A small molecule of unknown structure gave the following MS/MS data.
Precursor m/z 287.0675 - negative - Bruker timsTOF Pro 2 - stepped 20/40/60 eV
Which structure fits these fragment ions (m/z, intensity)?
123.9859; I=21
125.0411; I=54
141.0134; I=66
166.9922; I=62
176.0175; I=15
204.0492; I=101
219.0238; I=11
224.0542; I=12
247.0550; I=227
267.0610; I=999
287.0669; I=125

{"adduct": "[M-H]-", "formula": "C12H14F2N2O2S", "groups": "amide, thiophene", "smiles": "NC(=O)c1cc(NC(=O)CC2CCCC2(F)F)cs1"}
